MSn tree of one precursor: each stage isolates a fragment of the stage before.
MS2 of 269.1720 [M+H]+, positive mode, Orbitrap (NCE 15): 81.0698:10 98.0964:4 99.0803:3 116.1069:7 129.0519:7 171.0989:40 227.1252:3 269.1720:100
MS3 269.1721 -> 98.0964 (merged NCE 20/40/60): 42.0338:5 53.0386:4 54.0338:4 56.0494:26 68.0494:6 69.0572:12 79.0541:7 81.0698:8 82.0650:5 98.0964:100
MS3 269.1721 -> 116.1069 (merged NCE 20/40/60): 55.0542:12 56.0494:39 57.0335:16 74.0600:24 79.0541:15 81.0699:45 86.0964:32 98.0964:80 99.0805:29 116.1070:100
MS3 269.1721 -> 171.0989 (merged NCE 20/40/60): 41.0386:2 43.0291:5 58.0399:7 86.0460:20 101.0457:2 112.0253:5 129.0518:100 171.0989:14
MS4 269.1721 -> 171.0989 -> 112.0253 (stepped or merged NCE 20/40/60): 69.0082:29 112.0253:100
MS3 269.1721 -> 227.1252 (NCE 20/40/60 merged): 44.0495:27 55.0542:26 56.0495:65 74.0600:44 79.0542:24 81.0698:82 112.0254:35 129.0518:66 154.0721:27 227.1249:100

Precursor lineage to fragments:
C11H21N6O2+ -(C5H9N5O2)-> C6H12N+
C11H21N6O2+ -(C5H7N5O)-> C6H14NO+
C11H21N6O2+ -(C6H10O)-> C5H11N6O+ -(C3H9N)-> C2H2N5O+
C11H21N6O2+ -(C3H6)-> C8H15N6O2+
1. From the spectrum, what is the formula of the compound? C11H20N6O2
2. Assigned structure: CCC1OCCC1NC(=O)Nc1nnn(C(C)C)n1
